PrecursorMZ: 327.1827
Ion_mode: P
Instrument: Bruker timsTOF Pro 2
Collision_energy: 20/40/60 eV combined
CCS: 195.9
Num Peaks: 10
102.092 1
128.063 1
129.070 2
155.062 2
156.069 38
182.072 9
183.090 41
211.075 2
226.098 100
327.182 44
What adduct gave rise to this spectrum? [M+H]+. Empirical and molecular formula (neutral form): C18H22N4O2. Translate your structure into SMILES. CC(NC(=O)N1CCOCC1C)c1ccc(-c2cncnc2)cc1.
